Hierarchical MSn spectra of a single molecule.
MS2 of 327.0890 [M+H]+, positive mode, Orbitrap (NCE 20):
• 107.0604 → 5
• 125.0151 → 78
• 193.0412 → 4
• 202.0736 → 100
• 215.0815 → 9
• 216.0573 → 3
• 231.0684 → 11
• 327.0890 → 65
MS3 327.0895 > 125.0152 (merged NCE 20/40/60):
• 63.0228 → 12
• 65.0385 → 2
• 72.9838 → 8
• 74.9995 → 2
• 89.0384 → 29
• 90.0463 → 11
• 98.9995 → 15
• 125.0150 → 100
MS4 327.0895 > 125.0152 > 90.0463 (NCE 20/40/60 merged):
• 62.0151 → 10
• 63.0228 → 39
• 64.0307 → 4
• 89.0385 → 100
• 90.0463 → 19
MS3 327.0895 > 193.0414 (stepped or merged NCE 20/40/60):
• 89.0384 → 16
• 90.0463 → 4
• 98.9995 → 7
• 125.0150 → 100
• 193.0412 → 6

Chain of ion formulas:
C18H16ClN2O2+ -(C11H10N2O2)-> C7H6Cl+ -(Cl)-> C7H6+
- what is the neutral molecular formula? C18H15ClN2O2
- Structure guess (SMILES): o1cccc1C(=O)Nc1ccc(NCc2ccc(Cl)cc2)cc1
- Structure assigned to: N-{4-[(4-chlorobenzyl)amino]phenyl}furan-2-carboxamide
